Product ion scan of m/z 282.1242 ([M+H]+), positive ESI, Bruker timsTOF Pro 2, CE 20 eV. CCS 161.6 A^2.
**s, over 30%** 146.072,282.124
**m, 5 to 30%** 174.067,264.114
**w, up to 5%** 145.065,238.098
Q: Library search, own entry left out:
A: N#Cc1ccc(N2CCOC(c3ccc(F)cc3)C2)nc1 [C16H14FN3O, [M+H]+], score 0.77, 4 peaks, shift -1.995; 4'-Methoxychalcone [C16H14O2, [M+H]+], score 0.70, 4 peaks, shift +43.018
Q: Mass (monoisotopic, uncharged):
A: 281.1164
Q: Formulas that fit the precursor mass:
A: C7H17FN7O2P (+1.4 ppm), C16H15N3O2 (+1.8 ppm), C11H16ClN7 (+4.8 ppm); 21 CHNOPSFCl formulas within 10 ppm
Q: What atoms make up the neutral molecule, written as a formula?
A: C16H15N3O2
Q: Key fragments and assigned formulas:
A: 264.114 C16H14N3O+, 174.067 C9H8N3O+, 146.072 C8H8N3+
Q: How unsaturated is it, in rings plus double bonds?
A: 11
Q: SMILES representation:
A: N#Cc1cccc(N2CCOC(c3cccc(O)c3)C2)n1
